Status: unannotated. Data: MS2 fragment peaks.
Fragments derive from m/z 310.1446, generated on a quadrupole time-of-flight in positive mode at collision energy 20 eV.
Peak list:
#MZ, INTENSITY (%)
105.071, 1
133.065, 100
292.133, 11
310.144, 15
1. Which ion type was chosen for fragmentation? [M+H]+
2. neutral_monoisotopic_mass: 309.1365
3. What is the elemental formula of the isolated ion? C19H20NO3+
4. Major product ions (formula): 292.133 C19H18NO2+; 133.065 C9H9O+
5. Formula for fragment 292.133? C19H18NO2+
6. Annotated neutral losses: H2O (water) to 292.133
7. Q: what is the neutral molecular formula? C19H19NO3
8. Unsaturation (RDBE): 11
9. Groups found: carboxylic acid; amide; benzene ring
10. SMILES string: CCc1ccccc1C(=O)N1CCc2cccc(C(=O)O)c2C1
